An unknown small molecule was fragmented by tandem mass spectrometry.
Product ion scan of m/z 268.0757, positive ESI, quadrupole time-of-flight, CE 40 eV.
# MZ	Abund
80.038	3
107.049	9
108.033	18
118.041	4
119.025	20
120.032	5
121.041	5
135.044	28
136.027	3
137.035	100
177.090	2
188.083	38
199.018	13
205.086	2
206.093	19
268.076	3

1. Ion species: [M+H]+
2. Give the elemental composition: C11H13N3O3S
3. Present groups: pyridine
4. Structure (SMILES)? n1ccc(-c2noc(CCC)n2)cc1S(C)(=O)=O
5. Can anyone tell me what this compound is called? 2-methanesulfonyl-4-(5-propyl-1,2,4-oxadiazol-3-yl)pyridine
